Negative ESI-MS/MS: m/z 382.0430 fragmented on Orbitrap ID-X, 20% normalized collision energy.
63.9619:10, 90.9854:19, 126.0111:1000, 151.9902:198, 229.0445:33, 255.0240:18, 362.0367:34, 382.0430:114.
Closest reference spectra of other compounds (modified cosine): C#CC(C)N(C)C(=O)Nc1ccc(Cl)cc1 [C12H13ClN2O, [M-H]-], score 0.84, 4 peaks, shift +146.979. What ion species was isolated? [M-H]-. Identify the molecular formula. C16H15ClFN3O3S. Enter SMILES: O=C(Cc1ccc(Cl)cn1)Nc1cc(N2CCCS2(=O)=O)ccc1F.
